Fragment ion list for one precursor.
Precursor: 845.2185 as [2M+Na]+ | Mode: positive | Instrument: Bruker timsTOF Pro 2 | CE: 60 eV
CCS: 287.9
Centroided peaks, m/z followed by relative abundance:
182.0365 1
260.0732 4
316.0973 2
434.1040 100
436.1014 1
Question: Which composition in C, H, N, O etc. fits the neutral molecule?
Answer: C22H21NO5S
Question: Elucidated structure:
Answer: Cc1ccc(CN(C(=O)c2cc3ccccc3oc2=O)C2CCS(=O)(=O)C2)cc1
